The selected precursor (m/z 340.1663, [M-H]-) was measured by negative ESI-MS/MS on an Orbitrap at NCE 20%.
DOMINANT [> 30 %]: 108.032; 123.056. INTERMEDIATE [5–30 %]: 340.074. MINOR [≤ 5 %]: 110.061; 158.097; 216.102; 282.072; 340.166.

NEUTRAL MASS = 341.1739
FORMULA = C19H23N3O3
SMILES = COc1ccc(NC(=O)NC(CC2CCOC2)c2ccccc2)cn1
